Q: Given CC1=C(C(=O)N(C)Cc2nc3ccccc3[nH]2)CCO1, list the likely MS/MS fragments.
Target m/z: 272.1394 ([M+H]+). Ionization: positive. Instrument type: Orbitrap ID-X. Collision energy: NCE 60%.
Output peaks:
**Abundant, >30%** 43.0180 69.0336 111.0443
**Less abundant, 5-30%** 95.0606 131.0608 132.0812
**Low abundance, <5%** 41.0387 113.0712 119.0607 130.0657
